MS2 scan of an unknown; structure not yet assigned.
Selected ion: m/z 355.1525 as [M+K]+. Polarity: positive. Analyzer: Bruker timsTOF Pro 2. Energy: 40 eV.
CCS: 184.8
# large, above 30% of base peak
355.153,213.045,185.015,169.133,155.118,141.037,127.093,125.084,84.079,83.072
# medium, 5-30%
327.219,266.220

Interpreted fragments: 169.133 C9H17N2O+, 155.118 C8H15N2O+, 83.072 C5H9N+. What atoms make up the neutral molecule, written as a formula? C17H24N4O2. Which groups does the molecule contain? amide; pyrazole. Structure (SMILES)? c1cccn1C(C)C(=O)NC1CCOC1c1c(C)nn(C)c1C.
